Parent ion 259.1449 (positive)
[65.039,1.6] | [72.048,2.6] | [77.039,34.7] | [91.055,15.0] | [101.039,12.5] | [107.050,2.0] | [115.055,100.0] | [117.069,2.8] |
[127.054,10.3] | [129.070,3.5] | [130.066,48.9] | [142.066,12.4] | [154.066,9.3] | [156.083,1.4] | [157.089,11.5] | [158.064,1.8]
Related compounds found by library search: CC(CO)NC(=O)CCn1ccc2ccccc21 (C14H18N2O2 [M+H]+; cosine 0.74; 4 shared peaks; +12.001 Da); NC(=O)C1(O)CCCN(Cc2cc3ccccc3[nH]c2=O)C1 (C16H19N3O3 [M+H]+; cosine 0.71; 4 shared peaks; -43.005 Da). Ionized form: [M+H-NH3]+. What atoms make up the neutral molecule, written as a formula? C15H21N3O2. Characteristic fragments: 91.055 = benzyl/tropylium; 77.039 = phenyl. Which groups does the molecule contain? primary amine, urea, benzene ring. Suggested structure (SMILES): C(=O)(NC1Cc2ccccc2C1N)N1CC(OCC)C1. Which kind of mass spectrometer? Bruker timsTOF Pro 2. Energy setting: 60 eV. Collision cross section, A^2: 171.4.
